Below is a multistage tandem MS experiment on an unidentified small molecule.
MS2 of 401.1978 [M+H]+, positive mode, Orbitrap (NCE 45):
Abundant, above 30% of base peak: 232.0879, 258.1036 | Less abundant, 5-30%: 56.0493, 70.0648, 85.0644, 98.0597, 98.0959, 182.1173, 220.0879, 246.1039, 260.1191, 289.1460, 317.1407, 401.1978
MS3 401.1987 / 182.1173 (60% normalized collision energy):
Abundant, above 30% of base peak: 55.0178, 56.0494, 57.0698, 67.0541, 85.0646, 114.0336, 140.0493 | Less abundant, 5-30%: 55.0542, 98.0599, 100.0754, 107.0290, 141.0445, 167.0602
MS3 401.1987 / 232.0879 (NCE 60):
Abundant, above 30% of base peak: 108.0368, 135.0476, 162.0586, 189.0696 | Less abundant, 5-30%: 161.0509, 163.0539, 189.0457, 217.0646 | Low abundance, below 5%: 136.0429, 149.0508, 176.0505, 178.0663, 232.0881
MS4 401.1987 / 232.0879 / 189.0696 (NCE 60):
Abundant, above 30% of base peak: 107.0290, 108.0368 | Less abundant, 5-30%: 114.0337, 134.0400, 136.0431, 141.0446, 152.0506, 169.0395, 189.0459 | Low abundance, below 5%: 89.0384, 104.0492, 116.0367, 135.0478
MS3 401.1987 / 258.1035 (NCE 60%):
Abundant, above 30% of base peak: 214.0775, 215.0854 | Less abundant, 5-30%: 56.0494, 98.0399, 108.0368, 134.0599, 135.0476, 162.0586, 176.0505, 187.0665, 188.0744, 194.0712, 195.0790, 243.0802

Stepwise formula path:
C21H26FN4O3+, minus C11H10FN3O gives C10H16NO2+
C21H26FN4O3+, minus C9H15NO2 gives C12H11FN3O+, minus C2H3O gives C10H8FN3+
C21H26FN4O3+, minus C7H13NO2 gives C14H13FN3O+
Formula: C21H25FN4O3
Smiles: COc1ccc(-c2ncnc(N3CC(N(C)C(=O)C4CCCCO4)C3)c2F)cc1
